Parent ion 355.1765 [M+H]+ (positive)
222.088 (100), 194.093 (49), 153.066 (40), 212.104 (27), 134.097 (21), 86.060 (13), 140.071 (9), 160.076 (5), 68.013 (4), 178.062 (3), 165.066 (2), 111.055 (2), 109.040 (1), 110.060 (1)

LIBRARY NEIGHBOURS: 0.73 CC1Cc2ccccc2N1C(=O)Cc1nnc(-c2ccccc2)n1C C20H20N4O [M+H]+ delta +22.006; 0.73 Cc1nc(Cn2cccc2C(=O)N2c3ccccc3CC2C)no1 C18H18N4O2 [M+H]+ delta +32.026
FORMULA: C19H22N4O3
PRECURSOR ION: C19H23N4O3+
FRAGMENTS: 222.088 C10H12N3O3+, 194.093 C9H12N3O2+, 134.097 C9H12N+
CLASS: Indoles and derivatives
SMILES: CC1Cc2ccccc2N1C(=O)Cc1nc(=O)cc(N2CCOCC2)[nH]1
INSTRUMENT: Orbitrap ID-X
COLLISION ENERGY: NCE 45%
